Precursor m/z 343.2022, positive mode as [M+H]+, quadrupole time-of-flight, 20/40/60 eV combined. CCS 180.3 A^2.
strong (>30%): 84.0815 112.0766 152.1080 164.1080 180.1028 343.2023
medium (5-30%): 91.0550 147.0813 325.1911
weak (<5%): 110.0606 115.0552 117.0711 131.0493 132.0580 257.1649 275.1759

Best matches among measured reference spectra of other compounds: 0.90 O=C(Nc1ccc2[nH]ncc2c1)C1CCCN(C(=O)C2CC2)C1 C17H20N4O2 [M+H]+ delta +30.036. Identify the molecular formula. C20H26N2O3. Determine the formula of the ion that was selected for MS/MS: C20H27N2O3+. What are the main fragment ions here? 180.1028 C10H14NO2+, 112.0766 C6H10NO+, 84.0815 C5H10N+. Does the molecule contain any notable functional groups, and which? amide; methoxy; benzene ring; piperidine. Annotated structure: COc1cccc(C2(NC(=O)C3CCCN(C(=O)C4CC4)C3)CC2)c1.
